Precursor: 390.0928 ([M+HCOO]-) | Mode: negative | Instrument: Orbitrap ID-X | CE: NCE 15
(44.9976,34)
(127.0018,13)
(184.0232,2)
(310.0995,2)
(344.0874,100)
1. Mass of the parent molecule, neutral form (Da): 345.0947
2. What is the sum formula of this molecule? C17H16FN3O2S
3. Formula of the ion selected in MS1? C18H17FN3O4S-
4. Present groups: amide; thioether; benzene ring; furan; pyrazole; aryl fluoride
5. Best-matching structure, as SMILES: Cn1nccc1-c1ccc(CNC(=O)CSc2ccc(F)cc2)o1
